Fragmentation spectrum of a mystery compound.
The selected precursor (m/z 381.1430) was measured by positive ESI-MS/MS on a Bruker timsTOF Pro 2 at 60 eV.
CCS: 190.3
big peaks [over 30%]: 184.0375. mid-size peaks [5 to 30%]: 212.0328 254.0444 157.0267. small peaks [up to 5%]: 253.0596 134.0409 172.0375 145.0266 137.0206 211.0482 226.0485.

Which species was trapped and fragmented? [M+H]+. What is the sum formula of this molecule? C19H19F3N2O3. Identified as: 8-{5-methyl-2-[3-(trifluoromethyl)phenyl]-1,3-oxazole-4-carbonyl}-5-oxa-8-azaspiro[3.5]nonane. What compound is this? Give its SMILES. Cc1oc(-c2cccc(C(F)(F)F)c2)nc1C(=O)N1CCOC2(CCC2)C1.
